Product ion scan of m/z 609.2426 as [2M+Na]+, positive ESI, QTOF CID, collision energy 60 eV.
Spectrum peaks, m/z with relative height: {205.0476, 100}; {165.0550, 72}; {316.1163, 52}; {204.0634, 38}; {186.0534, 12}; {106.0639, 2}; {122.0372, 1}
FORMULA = C15H19NO5
GROUPS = carboxylic acid, amide, methoxy, benzene ring
SMILES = COc1ccc(C(=O)NC2(C(=O)O)CCCC2)c(OC)c1
